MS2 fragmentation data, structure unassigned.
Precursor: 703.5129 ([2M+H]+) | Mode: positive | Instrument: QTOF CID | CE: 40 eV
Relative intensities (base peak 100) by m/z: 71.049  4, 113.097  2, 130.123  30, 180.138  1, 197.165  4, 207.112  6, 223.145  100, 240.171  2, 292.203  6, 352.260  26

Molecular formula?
C19H33N3O3
Translate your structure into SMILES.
CC(C)OC1(C)CC1NC(=O)NC1CCC(C(=O)N2CCCCC2)C1
